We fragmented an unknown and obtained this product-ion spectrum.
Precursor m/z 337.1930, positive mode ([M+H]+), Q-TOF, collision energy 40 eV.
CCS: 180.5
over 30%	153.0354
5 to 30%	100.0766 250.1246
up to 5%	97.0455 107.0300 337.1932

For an [M+H]+ ion, the uncharged species has mass 337.1930 - 1.0073 = 336.1857 Da.
Elemental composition C18H25FN2O3 (+2.4 ppm, RDBE 7), picked from 33 formulas within 10 ppm.
Reading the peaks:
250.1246 C14H17FNO2+, loss of morpholine (C4H9NO)
153.0354 C8H6FO2+, loss of C10H20N2O
107.0300 C7H4F+, loss of C11H22N2O3
100.0766 C5H10NO+, loss of C13H16FNO2; methylene-morpholinium
Our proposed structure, O=C(c1ccc(CO)c(F)c1)N1CCCC(CN2CCOCC2)C1, matches the formula C18H25FN2O3.
Some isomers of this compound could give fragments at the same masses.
